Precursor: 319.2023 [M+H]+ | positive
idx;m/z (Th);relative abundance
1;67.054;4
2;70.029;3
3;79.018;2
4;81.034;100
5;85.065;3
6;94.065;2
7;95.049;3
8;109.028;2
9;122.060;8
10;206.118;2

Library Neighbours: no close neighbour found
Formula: C18H26N2O3
Fragments: 122.060 C7H8NO+, 81.034 C5H5O+, 67.054 C5H7+
Groups: amide, tertiary amine, piperidine, morpholine, furan
Smiles: N1(C(=O)c2ccc(CN3CCCCC3)o2)CCOC2CCCC21
Instrument: Bruker timsTOF Pro 2
Collision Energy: 60 eV
Ccs: 184.0
